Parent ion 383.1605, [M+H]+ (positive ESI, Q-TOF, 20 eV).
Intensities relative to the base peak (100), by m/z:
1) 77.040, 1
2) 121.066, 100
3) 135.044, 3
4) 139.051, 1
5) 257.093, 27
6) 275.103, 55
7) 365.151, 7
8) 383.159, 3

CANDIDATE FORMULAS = C14H27F4O5P (0.0 ppm), C21H22N2O5 (+0.9 ppm), C14H19FN8O4 (+5.0 ppm), C12H24F5N4O2P (-6.5 ppm); 110 CHNOPSFCl formulas within 10 ppm
FORMULA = C21H22N2O5
DIAGNOSTIC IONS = 121.066 = methoxybenzyl
GROUPS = carboxylic acid, amide, lactam, methoxy, benzene ring
SMILES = COc1ccc(CN2CC(C(=O)NCc3cccc(C(=O)O)c3)CC2=O)cc1
